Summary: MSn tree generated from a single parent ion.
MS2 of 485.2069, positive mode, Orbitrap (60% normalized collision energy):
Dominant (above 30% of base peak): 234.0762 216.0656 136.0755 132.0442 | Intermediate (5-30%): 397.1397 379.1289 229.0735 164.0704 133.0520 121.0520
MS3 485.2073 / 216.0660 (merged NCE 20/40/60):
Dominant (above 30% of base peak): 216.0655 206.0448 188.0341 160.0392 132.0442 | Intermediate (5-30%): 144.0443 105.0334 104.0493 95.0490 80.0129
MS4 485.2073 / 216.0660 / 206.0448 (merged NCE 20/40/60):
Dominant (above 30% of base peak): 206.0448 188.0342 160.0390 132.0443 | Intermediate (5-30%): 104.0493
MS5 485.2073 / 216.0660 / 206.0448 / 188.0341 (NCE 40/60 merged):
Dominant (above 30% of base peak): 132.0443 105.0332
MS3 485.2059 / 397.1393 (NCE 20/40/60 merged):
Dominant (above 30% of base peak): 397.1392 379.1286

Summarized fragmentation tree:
C29H29N2O5+, minus C17H19NO2 gives C12H10NO3+
Adduct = [M+H]+
Formula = C29H28N2O5
Smiles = CCOc1ccc2c(c1)c(=O)c(C(=O)c1ccc(CC)cc1)cn2CC(=O)Nc1ccccc1OC
